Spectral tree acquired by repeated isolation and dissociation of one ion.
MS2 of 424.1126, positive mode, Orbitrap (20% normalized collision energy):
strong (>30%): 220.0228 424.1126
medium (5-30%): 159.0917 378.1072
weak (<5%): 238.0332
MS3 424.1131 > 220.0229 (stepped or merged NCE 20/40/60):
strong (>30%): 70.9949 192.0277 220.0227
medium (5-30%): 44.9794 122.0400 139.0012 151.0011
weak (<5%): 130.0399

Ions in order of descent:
C22H19FN3O3S+ -(C11H12N2O2)-> C11H7FNOS+
{"adduct": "[M+H]+", "formula": "C22H18FN3O3S", "smiles": "Cc1nc(-c2ccccc2F)sc1C(=O)NC(Cc1c[nH]c2ccccc12)C(=O)O"}
